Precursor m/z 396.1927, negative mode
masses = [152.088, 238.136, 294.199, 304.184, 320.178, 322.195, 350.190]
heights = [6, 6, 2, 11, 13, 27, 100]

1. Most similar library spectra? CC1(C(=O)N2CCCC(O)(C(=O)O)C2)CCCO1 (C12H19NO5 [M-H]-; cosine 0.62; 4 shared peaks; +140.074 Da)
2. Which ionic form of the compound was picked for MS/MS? [M+HCOO]-
3. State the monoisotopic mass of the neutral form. 351.1958
4. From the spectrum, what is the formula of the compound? C18H26FN3O3
5. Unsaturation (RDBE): 7
6. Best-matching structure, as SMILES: CN(C)Cc1cc(CNC(=O)CN2CCCCC(O)C2=O)ccc1F
7. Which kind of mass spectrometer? Bruker timsTOF Pro 2
8. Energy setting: 20/40/60 eV combined
9. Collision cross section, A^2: 193.2
